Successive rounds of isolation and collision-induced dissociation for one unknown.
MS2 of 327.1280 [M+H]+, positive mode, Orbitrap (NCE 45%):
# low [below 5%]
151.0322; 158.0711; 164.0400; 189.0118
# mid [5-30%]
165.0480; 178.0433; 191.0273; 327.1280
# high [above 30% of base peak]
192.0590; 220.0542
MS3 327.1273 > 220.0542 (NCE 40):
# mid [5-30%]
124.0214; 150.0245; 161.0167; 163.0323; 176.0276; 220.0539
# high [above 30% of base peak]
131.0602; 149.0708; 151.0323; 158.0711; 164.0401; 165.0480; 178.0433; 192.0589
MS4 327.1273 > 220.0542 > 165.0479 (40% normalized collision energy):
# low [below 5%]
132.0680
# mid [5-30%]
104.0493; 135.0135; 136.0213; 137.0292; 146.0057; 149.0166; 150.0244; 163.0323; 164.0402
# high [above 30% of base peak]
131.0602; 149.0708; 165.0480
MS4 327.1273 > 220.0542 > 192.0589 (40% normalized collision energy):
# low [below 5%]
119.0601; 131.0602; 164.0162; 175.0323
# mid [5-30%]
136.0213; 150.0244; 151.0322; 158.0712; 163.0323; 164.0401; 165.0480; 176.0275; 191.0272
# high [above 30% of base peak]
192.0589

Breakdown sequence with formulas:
C17H19N4OS+ -(C7H9N)-> C10H10N3OS+ -(C2HNO)-> C8H9N2S+
C17H19N4OS+ -(C7H9N)-> C10H10N3OS+ -(CO)-> C9H10N3S+
formula	C17H18N4OS
smiles	CN(C)c1ccnc2sc(C(=O)NCc3ccccc3)c(N)c12
